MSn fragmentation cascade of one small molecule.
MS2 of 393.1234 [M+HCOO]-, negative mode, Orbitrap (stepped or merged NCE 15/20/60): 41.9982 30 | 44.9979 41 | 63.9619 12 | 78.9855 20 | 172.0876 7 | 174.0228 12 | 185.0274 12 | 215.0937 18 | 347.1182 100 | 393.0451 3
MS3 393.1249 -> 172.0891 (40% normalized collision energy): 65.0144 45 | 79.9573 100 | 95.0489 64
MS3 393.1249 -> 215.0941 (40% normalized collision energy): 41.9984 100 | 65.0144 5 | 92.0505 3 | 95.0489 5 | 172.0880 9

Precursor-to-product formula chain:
C17H21N4O5S- -(C7H11NO5S)-> C10H10N3-
C17H21N4O5S- -(C6H10O4S)-> C11H11N4O-
FORMULA: C16H20N4O3S
SMILES: C1CC(C)(NC(=O)Nc2cc(C)n(-c3ccccc3)n2)CS1(=O)=O
